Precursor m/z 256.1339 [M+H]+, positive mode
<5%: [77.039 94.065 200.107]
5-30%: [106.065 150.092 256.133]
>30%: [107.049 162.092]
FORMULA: C16H17NO2
PRECURSOR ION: C16H18NO2+
FRAGMENTS: 162.092 C10H12NO+, 150.092 C9H12NO+, 107.049 C7H7O+, 106.065 C7H8N+
SMILES: c1(OCc2cccc(NC(=O)CC)c2)ccccc1
INSTRUMENT: Bruker timsTOF Pro 2
COLLISION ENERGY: 20 eV
CCS: 165.1
